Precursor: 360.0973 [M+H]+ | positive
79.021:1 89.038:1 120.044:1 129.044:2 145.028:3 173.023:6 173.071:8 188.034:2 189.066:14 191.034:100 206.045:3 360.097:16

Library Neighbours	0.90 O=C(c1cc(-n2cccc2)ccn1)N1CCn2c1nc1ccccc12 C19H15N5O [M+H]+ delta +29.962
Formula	C20H13N3O4
Precursor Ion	C20H14N3O4+
Groups	benzene ring
Smiles	CCc1nc2cc(-c3noc(-c4cc5ccccc5oc4=O)n3)ccc2o1
Instrument	Orbitrap ID-X
Collision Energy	NCE 45
